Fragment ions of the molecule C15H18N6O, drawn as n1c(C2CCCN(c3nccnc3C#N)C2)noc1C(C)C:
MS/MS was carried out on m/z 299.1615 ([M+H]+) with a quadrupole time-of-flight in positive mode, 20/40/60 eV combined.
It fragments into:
BEGIN PEAKS
79.030   50
88.076   64
104.025   63
109.077   64
132.056   70
133.053   115
147.067   54
157.053   68
158.069   60
159.067   143
170.069   62
171.067   65
184.064   191
185.079   104
187.098   200
195.067   63
212.093   481
213.092   72
229.120   662
299.162   1000
END PEAKS
Collision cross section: 169.1
